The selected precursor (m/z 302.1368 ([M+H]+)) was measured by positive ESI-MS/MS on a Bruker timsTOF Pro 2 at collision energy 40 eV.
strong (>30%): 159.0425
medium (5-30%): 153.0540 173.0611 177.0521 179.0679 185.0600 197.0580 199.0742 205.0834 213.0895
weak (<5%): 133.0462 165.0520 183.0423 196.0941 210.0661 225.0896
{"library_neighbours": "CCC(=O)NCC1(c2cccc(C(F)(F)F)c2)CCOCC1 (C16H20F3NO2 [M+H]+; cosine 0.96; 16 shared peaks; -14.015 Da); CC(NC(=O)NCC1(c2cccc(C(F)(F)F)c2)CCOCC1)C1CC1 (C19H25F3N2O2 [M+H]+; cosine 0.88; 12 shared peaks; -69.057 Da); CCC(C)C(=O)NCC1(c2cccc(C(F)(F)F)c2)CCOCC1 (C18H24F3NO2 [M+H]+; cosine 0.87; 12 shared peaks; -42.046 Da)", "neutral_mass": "301.1290", "candidate_formulas": "C7H21Cl2N9 (-0.6 ppm), C15H18F3NO2 (+1.9 ppm), C12H25ClFNO2S (+5.5 ppm), C12H19N3O6 (+7.1 ppm), C15H24ClNOS (+9.3 ppm); 34 CHNOPSFCl formulas within 10 ppm", "formula": "C15H18F3NO2", "precursor_ion": "C15H19F3NO2+", "fragments": "199.0742 C13H11O2+; 197.0580 C11H8F3+; 159.0425 C8H6F3+", "smiles": "CC(=O)NCC1(c2cccc(C(F)(F)F)c2)CCOCC1"}
